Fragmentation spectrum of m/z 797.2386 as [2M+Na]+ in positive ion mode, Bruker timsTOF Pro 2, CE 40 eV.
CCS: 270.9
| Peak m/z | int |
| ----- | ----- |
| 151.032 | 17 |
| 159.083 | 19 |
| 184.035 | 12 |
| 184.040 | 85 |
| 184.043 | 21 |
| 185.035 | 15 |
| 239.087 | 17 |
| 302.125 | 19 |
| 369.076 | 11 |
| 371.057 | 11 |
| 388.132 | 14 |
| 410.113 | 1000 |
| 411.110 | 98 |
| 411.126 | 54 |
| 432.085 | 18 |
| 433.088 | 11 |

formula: C19H21N3O4S
fragments: 184.040 C11H6NO2+
smiles: Cc1ccc2c(c1)OC1(C)CC2NC(=O)N1Cc1ccc(S(N)(=O)=O)cc1
